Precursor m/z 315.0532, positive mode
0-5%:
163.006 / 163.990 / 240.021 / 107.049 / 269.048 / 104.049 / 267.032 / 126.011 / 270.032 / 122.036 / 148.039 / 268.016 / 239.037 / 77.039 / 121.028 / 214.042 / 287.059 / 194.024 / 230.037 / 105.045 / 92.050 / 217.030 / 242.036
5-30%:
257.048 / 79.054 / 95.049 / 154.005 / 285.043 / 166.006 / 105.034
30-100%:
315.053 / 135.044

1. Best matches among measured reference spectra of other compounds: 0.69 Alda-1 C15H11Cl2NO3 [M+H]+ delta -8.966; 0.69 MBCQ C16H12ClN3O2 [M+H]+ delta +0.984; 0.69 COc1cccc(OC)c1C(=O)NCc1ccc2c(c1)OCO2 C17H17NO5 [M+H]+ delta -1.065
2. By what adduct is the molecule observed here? [M+H]+
3. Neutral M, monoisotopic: 314.0458
4. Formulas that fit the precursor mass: C16H11ClN2O3 (+0.3 ppm), C9H16ClF4O3P (-0.8 ppm), C10H16Cl2F4O2 (-1.4 ppm), C11H12Cl2N6O (+3.1 ppm), C11H11ClF4N2O2 (+4.5 ppm); 39 CHNOPSFCl formulas within 5 ppm
5. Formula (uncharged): C16H11ClN2O3
6. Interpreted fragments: 257.048 C14H10ClN2O+, 135.044 C8H7O2+, 79.054 C6H7+
7. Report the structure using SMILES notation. O=c1[nH]c(Cc2cccc3c2OCO3)nc2cc(Cl)ccc12
8. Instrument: Orbitrap ID-X
9. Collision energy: NCE 20/45/60 merged
